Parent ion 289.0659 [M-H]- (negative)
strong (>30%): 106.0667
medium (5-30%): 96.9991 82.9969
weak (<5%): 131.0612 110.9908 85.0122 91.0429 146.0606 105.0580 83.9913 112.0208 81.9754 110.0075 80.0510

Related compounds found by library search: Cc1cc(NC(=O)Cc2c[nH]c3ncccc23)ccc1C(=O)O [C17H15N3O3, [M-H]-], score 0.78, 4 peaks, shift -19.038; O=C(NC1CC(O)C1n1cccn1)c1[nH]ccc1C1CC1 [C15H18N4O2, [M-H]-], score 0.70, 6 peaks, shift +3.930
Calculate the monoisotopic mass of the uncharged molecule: 290.0725
Molecular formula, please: C14H14N2O3S
What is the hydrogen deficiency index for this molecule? 9
Structure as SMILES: Cc1cc(NC(=O)CCc2cscn2)ccc1C(=O)O
Molecule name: 2-methyl-4-[3-(1,3-thiazol-4-yl)propanamido]benzoic acid
MS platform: Bruker timsTOF Pro 2
Collision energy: 60 eV
CCS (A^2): 170.5
